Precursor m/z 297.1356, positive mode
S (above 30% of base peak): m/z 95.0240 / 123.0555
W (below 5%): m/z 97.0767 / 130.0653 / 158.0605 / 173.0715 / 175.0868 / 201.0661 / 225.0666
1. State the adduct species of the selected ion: [M+H]+
2. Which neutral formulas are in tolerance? C16H16N4O2 (+3.4 ppm), C12H21FO7 (+4.0 ppm), C8H20N6O4S (+5.6 ppm), C15H20O6 (+7.9 ppm); 29 CHNOPSFCl formulas within 10 ppm
3. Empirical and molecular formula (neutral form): C16H16N4O2
4. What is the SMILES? CCn1cc(C(=O)Nc2cc(-c3ncco3)ccc2C)cn1
5. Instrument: Bruker timsTOF Pro 2
6. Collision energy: 40 eV
7. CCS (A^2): 175.7
